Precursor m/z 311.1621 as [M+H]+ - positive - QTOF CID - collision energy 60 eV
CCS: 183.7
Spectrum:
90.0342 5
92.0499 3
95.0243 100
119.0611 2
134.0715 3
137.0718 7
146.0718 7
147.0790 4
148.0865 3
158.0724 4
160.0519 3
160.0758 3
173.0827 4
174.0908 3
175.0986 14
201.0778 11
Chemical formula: C16H18N6O. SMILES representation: CCCn1cc(C(=O)Nc2cccc(-c3nncn3C)c2)cn1.
